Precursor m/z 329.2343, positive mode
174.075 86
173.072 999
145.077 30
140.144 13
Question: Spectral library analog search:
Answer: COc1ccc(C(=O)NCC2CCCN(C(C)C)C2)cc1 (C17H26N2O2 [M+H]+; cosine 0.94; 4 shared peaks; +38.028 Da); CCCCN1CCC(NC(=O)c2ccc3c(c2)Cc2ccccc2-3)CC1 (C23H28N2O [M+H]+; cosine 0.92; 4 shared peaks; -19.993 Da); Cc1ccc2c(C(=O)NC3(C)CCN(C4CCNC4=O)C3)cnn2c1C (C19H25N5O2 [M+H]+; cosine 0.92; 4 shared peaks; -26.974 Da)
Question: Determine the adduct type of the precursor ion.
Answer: [M+H]+
Question: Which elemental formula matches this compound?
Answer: C19H28N4O
Question: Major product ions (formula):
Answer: 173.072 C10H9N2O+; 145.077 C9H9N2+
Question: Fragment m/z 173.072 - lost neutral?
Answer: C9H20N2
Question: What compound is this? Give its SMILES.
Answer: CCCN1CC(NC(=O)c2cnn3c(C)c(C)ccc23)C(C)(C)C1
Question: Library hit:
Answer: N-(4,4-dimethyl-1-propylpyrrolidin-3-yl)-6,7-dimethylpyrazolo[1,5-a]pyridine-3-carboxamide
Question: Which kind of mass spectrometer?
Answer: Bruker timsTOF Pro 2
Question: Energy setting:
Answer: 40 eV
Question: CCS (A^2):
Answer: 186.2
